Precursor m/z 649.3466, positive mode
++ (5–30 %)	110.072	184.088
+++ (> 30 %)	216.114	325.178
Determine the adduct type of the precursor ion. [2M+H]+. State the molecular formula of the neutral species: C17H20N6O. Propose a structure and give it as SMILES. COC1CC(c2nnc3n2CCC3)N(c2ccc(C)c(C#N)n2)C1. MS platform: Bruker timsTOF Pro 2. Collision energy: stepped 20/40/60 eV. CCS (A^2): 245.2.
